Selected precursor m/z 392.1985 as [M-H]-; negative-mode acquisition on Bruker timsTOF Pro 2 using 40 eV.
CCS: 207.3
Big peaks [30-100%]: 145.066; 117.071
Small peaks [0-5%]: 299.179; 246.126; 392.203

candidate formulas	C23H27N3O3 (+1.4 ppm), C15H31F4N3O2S (-3.9 ppm), C18H36ClN3S2 (+4.7 ppm), C14H30F3N3O6 (-7.4 ppm), C21H26F3N3O (+7.6 ppm); 61 CHNOPSFCl formulas within 10 ppm
formula	C23H27N3O3
name	3,7-dimethyl-N-{2-[1-(1H-pyrrole-2-carbonyl)piperidin-3-yl]ethyl}-1-benzofuran-2-carboxamide
smiles	Cc1c(C(=O)NCCC2CCCN(C(=O)c3ccc[nH]3)C2)oc2c(C)cccc12
